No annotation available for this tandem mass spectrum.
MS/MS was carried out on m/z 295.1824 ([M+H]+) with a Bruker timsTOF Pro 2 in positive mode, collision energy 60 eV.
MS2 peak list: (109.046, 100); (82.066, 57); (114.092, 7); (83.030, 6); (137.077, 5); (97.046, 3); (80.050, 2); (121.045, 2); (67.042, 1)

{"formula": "C16H23FN2O2", "name": "(2S,4S)-N-[2-(4-fluorophenyl)propan-2-yl]-4-methoxy-1-methylpyrrolidine-2-carboxamide", "smiles": "COC1CC(C(=O)NC(C)(C)c2ccc(F)cc2)N(C)C1"}
